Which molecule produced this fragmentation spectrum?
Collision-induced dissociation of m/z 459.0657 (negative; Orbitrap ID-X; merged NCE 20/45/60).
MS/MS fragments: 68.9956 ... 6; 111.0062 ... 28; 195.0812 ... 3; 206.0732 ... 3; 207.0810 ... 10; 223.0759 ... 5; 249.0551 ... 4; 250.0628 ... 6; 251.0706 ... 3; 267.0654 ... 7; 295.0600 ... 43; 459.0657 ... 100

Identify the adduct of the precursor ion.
[M-H]-
Which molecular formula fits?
C21H14F6O5
What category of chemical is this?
Phenylpropanoids and polyketides > Coumarins and derivatives > Hydroxycoumarins
Molecule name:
Tecarfarin
What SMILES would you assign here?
FC(F)(F)C(C)(OC(=O)c1ccc(Cc2c(O)c3ccccc3oc2=O)cc1)C(F)(F)F
